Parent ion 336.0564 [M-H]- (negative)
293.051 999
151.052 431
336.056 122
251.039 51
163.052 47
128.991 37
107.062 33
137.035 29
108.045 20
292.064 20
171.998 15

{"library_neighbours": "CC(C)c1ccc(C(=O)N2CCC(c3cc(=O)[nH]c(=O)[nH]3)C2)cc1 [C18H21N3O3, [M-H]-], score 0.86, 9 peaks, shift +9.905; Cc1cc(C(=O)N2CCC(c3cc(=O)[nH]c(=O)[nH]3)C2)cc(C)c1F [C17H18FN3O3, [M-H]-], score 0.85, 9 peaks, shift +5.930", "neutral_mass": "337.0629", "formula": "C15H13ClFN3O3", "smiles": "O=C(c1cc(F)ccc1Cl)N1CCC(c2cc(=O)[nH]c(=O)[nH]2)C1", "instrument": "Bruker timsTOF Pro 2", "collision_energy": "40 eV", "ccs": "175.8"}
